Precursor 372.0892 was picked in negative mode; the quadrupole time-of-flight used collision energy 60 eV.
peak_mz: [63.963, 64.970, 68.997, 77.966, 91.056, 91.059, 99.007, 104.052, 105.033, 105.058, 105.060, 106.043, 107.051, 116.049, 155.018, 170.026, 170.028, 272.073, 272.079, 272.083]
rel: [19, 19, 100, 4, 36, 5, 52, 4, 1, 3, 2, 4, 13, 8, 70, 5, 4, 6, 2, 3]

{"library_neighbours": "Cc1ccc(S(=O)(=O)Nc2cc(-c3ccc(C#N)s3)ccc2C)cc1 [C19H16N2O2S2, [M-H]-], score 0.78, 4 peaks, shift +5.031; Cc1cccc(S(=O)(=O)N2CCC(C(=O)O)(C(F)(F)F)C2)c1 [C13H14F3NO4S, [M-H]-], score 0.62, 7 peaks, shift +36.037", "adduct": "[M-H]-", "candidate_formulas": "C17H18F3NO3S (+1.4 ppm), C13H20N5O4PS (-2.4 ppm), C13H17F2N7S2 (+2.6 ppm); 119 CHNOPSFCl formulas within 10 ppm", "formula": "C17H18F3NO3S", "smiles": "c1cc(CNS(=O)(=O)c2ccc(C)cc2)ccc1COCC(F)(F)F"}
